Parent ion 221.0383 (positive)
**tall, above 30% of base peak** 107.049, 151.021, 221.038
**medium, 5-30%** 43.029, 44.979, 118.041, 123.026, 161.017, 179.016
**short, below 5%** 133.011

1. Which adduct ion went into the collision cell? [M+H]+
2. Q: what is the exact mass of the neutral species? 220.0306
3. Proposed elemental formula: C10H8N2O2S
4. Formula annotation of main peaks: 179.016 C9H7O2S+; 151.021 C8H7OS+; 118.041 C8H6O+
5. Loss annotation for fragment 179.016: CH2N2
6. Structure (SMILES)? NC1=NC(=O)C(=Cc2ccc(O)cc2)S1
7. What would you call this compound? Z-5-(4-Hydroxybenzylidene)-2-imino-1,3-thiazolidin-4-one
8. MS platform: Orbitrap ID-X
9. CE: stepped or merged NCE 20/45/60
